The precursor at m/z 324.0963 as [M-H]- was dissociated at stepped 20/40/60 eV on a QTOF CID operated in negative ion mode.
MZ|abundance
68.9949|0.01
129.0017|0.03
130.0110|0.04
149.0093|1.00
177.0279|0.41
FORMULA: C15H14F3N3O2
SMILES: CCc1ccccc1NC(=O)Cn1nc(C(F)(F)F)ccc1=O
